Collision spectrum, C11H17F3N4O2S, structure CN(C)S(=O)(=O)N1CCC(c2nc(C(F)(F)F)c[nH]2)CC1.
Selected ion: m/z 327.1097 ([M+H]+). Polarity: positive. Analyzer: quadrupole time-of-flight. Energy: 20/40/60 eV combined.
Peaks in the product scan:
82.0660	20	C5H8N+
117.0266	4
137.0328	7	C4H4F3N2+
143.0424	3
163.0487	3	C6H6F3N2+
218.0909	4	C9H11F3N3+
282.0536	100	C9H11F3N3O2S+
327.1108	6	C11H18F3N4O2S+
